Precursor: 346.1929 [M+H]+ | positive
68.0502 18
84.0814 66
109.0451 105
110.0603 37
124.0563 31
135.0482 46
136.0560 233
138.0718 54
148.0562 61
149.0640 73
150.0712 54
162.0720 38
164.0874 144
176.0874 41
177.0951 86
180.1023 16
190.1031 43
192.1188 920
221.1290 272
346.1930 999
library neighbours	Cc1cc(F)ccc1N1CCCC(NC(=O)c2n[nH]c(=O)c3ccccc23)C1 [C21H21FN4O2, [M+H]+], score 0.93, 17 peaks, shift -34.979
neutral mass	345.1853
candidate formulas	C20H28NO2P (-0.4 ppm), C19H24FN3O2 (+1.1 ppm), C17H23F4N3 (+8.1 ppm); 36 CHNOPSFCl formulas within 10 ppm
formula	C19H24FN3O2
fragments	221.1290 C12H17N2O2+; 192.1188 C12H15FN+; 177.0951 C11H12FN+; 164.0874 C10H11FN+; 149.0640 C9H8FN+; 136.0560 C8H7FN+; 109.0451 C7H6F+; 84.0814 C5H10N+
smiles	Cc1cc(F)ccc1N1CCCC(NC(=O)Cc2c(C)noc2C)C1
name	2-(3,5-dimethyl-1,2-oxazol-4-yl)-N-[1-(4-fluoro-2-methylphenyl)piperidin-3-yl]acetamide
instrument	Bruker timsTOF Pro 2
collision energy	stepped 20/40/60 eV
ccs	184.8
